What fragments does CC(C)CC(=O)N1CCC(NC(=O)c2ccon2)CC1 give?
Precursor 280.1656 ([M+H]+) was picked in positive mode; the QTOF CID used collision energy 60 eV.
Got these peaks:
+, up to 5%: 110.060,95.025,65.039
++, 5 to 30%: 112.077,83.073,80.050,68.050,67.055
+++, over 30%: 96.008,84.081,82.065
